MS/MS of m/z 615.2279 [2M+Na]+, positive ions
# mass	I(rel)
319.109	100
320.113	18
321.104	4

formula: C14H20N2O3S
precursor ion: C28H40N4NaO6S2+
fragments: 319.109 C14H20N2NaO3S+
instrument: Bruker timsTOF Pro 2
collision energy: 40 eV
ccs: 240.3
